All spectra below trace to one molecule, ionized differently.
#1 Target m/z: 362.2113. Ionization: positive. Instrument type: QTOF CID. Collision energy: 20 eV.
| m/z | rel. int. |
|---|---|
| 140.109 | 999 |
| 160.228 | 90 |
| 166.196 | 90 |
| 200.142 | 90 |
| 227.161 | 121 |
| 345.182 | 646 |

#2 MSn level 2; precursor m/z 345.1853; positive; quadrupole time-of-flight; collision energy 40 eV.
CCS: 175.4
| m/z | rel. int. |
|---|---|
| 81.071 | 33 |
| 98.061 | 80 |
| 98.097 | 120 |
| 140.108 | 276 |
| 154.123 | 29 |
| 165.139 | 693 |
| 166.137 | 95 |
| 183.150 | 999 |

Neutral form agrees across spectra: 344.1775 from 362.2113 as [M+NH4]+, 344.1780 from 345.1853 as [M+H]+.
formula: C16H28N2O4S
fragments: from the [M+H]+ precursor, 183.150 C10H19N2O+; 165.139 C10H17N2+; 140.108 C8H14NO+; 98.097 C6H12N+; 98.061 C5H8NO+
smiles: CC(C)(C)S(=O)(=O)CC(=O)N1CCCCC1CN1CCCC1=O
name: 1-({1-[2-(2-methylpropane-2-sulfonyl)acetyl]piperidin-2-yl}methyl)pyrrolidin-2-one
